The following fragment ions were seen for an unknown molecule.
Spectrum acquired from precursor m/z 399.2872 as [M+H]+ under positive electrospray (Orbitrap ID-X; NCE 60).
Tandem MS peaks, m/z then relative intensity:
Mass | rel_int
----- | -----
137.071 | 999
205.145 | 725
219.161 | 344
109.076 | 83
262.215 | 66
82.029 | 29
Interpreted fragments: 219.161 C12H19N4+; 205.145 C11H17N4+; 137.071 C7H9N2O+; 109.076 C6H9N2+
MolecularFormula: C22H34N6O
Double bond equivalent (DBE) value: 9
Functional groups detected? amide, piperidine, pyrazole, pyrimidine
Elucidated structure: CCc1nn(C)cc1C(=O)N(Cc1cc(C)nc(N2CCCCC2)n1)CC(C)C
